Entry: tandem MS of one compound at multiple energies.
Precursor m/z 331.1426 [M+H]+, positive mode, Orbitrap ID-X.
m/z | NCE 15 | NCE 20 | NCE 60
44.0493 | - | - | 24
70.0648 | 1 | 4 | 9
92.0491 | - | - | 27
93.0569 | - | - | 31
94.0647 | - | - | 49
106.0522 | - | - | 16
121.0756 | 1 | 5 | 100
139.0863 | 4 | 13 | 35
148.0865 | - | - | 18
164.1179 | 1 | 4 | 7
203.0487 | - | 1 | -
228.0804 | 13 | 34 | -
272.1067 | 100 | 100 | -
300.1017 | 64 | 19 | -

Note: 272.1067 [C11H18N3O3S+] is the top peak at low CE, replaced by 121.0756 [C7H9N2+] once the energy is high.
FORMULA	C13H22N4O4S
SMILES	c1ccc(S(=O)(=O)NCCOCC)nc1N(C)CC(=O)NC
